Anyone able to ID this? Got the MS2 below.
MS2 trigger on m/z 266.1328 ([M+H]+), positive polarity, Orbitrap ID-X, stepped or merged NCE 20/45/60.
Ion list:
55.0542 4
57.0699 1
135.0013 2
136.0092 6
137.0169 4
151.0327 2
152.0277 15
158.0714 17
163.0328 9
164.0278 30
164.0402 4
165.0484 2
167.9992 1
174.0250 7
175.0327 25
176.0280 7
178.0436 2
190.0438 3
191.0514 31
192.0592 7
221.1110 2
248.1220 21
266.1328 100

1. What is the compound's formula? C13H19N3OS
2. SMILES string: CC(C)(C)CC(O)CNc1ncnc2ccsc12
